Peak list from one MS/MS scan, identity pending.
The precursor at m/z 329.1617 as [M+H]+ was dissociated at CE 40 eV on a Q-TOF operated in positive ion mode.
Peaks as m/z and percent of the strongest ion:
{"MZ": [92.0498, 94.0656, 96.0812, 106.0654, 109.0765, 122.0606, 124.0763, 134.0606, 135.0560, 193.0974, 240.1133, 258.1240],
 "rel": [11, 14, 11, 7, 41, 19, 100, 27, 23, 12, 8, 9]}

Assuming [M+H]+, what neutral mass results? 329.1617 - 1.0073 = 328.1544 Da.
Searched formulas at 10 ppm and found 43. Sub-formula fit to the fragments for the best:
C10H20N10OS +0.6 ppm, 97%
C17H20N4O3 +2.7 ppm, 100%
C12H21ClN8O +5.3 ppm, 97%
C11H21N8O2P +5.8 ppm, 100%
C10H17FN10O2 +7.4 ppm, 100%
Candidate C17H20N4O3 preferred (+2.7 ppm, RDBE 10); candidates such as C11H21N8O2P achieve the same coverage only with more heteroatom kinds.
Major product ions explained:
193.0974 C10H13N2O2+, loss of C7H8N2O
135.0560 C7H7N2O+, loss of C10H14N2O2
134.0606 C8H8NO+, loss of C9H13N3O2
124.0763 C7H10NO+, loss of C10H11N3O2
122.0606 C7H8NO+, loss of C10H13N3O2
109.0765 C6H9N2+, loss of C11H12N2O3
96.0812 C6H10N+, loss of C11H11N3O3
94.0656 C6H8N+, loss of C11H13N3O3
92.0498 C6H6N+, loss of C11H15N3O3
Pieces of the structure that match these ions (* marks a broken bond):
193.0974 *CN(C)C(=O)c1noc2c1CCCC2
135.0560 *C(=O)Nc1cccc(C)n1
124.0763 *c1noc2c1CCCC2
122.0606 *c1noc2c1CCCC2
With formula C17H20N4O3, the structure that explains the spectrum is Cc1cccc(NC(=O)CN(C)C(=O)c2noc3c2CCCC3)n1.
